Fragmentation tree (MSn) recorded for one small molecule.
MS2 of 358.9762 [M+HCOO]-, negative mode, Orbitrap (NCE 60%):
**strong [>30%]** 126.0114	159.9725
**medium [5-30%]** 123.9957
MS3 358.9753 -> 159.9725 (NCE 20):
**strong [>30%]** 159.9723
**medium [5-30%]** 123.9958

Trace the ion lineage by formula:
C14H10Cl3N2O3- -(C8H6ClNO3)-> C6H4Cl2N-
Formula	C13H9Cl3N2O
Name	Triclocarban
Smiles	c1(Cl)ccc(NC(=O)Nc2ccc(Cl)c(Cl)c2)cc1
